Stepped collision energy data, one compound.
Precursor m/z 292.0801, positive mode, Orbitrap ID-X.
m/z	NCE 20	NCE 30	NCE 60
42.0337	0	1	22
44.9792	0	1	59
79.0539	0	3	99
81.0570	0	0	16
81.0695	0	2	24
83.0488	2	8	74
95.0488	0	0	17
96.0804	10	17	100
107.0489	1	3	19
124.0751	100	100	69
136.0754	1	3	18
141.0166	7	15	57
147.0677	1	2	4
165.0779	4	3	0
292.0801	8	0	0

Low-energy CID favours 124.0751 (C7H10NO+), whereas high-energy CID favours 96.0804 (C6H10N+).
1. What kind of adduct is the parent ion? [M+H-H2O]+
2. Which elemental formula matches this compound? C15H16FNO3S
3. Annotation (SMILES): CC(O)(CNC(=O)CSc1ccc(F)cc1)c1ccco1
